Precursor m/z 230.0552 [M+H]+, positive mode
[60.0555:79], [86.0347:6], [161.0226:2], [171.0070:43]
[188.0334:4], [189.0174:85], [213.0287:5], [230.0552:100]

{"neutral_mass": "229.0479", "formula": "C6H8ClN7O", "neutral_losses": "H3N (ammonia) to 213.0287", "smiles": "NC(N)=NC(=O)c1nc(Cl)c(N)nc1N", "name": "Amiloride", "instrument": "Orbitrap ID-X", "collision_energy": "NCE 20%"}
